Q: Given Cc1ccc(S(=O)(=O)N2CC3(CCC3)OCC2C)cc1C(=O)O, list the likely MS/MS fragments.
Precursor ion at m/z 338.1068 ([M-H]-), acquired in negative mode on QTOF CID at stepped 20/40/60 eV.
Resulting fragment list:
(338.107,43) C16H20NO5S-
(294.118,54) C15H20NO3S-
(204.070,100) C8H14NO3S-
(154.009,3) C7H6O2S-
(140.108,6) C8H14NO-
(138.092,3) C8H12NO-
(64.971,7) HO2S-
(63.963,8) O2S-
